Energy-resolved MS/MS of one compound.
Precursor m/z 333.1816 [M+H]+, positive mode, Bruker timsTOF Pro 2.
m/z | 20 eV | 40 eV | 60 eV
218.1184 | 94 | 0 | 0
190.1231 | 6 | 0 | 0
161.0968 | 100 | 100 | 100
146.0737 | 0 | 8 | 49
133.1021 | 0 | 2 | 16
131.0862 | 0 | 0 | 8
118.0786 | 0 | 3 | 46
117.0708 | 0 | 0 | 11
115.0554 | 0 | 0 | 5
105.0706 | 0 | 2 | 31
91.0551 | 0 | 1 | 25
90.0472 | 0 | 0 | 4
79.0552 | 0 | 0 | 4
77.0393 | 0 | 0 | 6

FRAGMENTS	218.1184 C13H16NO2+, 161.0968 C11H13O+, 146.0737 C10H10O+, 133.1021 C10H13+, 118.0786 C9H10+, 117.0708 C9H9+
FORMULA	C18H24N2O4
NAME	2-[(4-tert-butylphenyl)formamido]-N-(5-methyl-2-oxooxolan-3-yl)acetamide
SMILES	CC1CC(NC(=O)CNC(=O)c2ccc(C(C)(C)C)cc2)C(=O)O1
